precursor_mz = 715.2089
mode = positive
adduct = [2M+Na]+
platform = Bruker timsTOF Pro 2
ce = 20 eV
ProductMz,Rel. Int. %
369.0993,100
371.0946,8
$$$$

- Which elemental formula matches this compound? C16H18N4O3S
